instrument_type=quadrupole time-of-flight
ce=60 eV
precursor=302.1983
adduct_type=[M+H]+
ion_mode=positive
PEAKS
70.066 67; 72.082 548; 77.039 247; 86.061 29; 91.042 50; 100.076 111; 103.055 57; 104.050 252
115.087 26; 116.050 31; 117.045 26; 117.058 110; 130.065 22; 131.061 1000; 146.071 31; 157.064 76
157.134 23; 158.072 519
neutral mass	301.1903
precursor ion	C16H24N5O+
fragments	158.072 C9H8N3+; 146.071 C8H8N3+; 100.076 C5H10NO+; 77.039 C6H5+; 72.082 C4H10N+; 70.066 C4H8N+
diagnostic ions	77.039 = phenyl
formula	C16H23N5O
rdbe	8
groups	amide; tertiary amine; benzene ring
smiles	CCN(CC(=O)NC(C)C)Cc1ncnn1-c1ccccc1
name	2-{ethyl[(1-phenyl-1H-1,2,4-triazol-5-yl)methyl]amino}-N-(propan-2-yl)acetamide
